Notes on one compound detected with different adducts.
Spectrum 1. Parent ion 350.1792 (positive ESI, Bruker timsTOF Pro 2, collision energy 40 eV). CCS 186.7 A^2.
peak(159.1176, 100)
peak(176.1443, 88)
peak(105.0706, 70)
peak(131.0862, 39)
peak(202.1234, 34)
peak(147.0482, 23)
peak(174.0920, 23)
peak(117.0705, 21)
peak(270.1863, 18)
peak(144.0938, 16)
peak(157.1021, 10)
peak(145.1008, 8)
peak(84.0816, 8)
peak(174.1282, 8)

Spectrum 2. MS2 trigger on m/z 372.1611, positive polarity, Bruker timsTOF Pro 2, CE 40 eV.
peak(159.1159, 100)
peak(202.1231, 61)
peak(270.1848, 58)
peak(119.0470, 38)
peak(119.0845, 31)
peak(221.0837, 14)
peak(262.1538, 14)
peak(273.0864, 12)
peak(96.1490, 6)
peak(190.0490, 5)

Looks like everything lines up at 349.1719 from 350.1792 as [M+H]+, 349.1719 from 372.1611 as [M+Na]+ neutral.
Q: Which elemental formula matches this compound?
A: C19H27NO3S
Q: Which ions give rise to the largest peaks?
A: from the [M+Na]+ precursor, 270.1848 C18H24NO+, 202.1231 C13H16NO+, 159.1159 C12H15+, 119.0845 C9H11+, 119.0470 C6H8NaO+
Q: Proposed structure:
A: Cc1ccccc1C1CCN(C(=O)CC2(CS(C)(=O)=O)CC2)CC1
